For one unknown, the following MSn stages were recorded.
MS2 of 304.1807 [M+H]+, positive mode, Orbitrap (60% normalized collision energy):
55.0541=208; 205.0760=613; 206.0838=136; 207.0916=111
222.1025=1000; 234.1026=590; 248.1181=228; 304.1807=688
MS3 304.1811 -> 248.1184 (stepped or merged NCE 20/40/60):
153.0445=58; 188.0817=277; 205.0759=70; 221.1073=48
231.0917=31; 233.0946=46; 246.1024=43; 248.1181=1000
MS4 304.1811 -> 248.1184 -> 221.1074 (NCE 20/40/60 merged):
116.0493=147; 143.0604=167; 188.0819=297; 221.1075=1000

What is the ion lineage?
C20H22N3+ -(C4H8)-> C16H14N3+ -(CHN)-> C15H13N2+
FORMULA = C20H21N3
SMILES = CC1CCCCN1c1nc(-c2ccccc2)nc2ccccc12
